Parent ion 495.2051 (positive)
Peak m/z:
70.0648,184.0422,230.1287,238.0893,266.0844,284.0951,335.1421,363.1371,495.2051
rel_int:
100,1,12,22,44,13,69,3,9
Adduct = [M+H]+
Candidate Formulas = C26H33ClF2N2OS (+1.6 ppm), C26H30N4O4S (-1.9 ppm), C26H28ClFN6O (-3.8 ppm); 158 CHNOPSFCl formulas within 5 ppm
Formula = C26H30N4O4S
Precursor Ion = C26H31N4O4S+
Smiles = N1(C(=O)C2CCCN(S(=O)(=O)c3ccc(C)cc3)C2)CCCC1c1nc(-c2ccccc2C)no1
Name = 1-(4-METHYLBENZENESULFONYL)-3-{2-[3-(2-METHYLPHENYL)-1,2,4-OXADIAZOL-5-YL]PYRROLIDINE-1-CARBONYL}PIPERIDINE
Instrument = Orbitrap ID-X
Collision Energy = NCE 20%
